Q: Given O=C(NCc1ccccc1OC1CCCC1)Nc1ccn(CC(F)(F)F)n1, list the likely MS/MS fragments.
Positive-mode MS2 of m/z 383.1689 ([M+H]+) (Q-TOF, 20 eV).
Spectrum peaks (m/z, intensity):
Intense:
107.050 175.113 209.066 [C6H8F3N4O+]
Moderate:
221.066 [C7H8F3N4O+] 315.108 [C13H14F3N4O2+] 383.171 [C18H22F3N4O2+]
Faint:
192.039 [C6H5F3N3O+]
